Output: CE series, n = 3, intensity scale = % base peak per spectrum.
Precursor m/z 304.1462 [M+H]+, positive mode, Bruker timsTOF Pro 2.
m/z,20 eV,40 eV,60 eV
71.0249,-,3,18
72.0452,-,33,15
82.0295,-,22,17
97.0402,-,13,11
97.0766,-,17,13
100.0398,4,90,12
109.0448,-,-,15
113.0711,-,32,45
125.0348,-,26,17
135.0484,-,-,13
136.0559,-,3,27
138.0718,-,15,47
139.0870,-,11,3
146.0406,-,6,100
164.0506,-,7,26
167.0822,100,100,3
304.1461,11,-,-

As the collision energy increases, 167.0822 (C8H11N2O2+) gives way to 146.0406 (C9H5FN+) as the dominant ion.
Annotated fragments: 167.0822 C8H11N2O2+; 164.0506 C9H7FNO+; 146.0406 C9H5FN+; 139.0870 C7H11N2O+; 138.0718 C8H9FN+; 136.0559 C8H7FN+; 135.0484 C8H6FN+; 125.0348 C5H5N2O2+. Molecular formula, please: C16H18FN3O2. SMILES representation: CC(C)c1nnc(CCC(=O)N2CCc3ccc(F)cc32)o1.
